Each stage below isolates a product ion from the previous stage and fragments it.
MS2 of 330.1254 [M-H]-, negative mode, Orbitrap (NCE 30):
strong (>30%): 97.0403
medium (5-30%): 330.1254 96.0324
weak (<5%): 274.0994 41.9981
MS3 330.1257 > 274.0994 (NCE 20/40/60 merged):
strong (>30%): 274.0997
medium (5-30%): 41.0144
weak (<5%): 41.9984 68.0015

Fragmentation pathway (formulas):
C17H17FN3O3- -(C3H4O)-> C14H13FN3O2-
Formula	C17H18FN3O3
Smiles	Cc1cc(NC(=O)C2CCN(C(=O)c3ccccc3F)CC2)no1
